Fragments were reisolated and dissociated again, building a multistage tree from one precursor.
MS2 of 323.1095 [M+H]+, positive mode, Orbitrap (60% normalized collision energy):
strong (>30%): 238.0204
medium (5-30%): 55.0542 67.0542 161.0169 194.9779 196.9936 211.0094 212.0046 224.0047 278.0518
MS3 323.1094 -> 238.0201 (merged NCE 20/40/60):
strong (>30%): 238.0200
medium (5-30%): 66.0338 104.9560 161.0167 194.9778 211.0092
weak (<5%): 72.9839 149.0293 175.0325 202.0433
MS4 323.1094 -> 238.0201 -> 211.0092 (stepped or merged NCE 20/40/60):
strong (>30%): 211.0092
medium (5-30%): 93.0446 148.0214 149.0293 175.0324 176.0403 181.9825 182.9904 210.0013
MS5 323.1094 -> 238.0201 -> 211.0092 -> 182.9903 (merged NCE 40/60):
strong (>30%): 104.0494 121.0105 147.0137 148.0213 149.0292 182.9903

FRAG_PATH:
C15H20ClN4S+ -(C5H11N)-> C10H9ClN3S+ -(CHN)-> C9H8ClN2S+ -(CH2N)-> C8H6ClNS+
FORMULA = C15H19ClN4S
SMILES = n1nc(N2CCCC(C(C)N)C2)ccc1-c1ccc(Cl)s1
